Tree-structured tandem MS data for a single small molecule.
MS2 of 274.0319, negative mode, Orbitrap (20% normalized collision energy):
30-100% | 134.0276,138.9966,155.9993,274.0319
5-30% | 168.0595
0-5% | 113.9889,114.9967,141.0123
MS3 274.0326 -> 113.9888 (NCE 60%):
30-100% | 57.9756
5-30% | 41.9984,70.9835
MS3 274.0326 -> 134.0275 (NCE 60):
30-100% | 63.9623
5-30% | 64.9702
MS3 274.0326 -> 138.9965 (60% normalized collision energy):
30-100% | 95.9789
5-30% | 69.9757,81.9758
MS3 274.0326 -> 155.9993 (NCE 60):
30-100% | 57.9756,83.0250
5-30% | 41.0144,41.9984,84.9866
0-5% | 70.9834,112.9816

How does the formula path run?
C9H12N3O3S2- -(C5H4N2OS)-> C4H8NO2S-
C9H12N3O3S2- -(C4H9NO2S)-> C5H3N2OS-
Question: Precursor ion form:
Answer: [M-H]-
Question: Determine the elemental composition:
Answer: C9H13N3O3S2
Question: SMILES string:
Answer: CC(=O)Nc1ncc(S(=O)(=O)NCC2CC2)s1
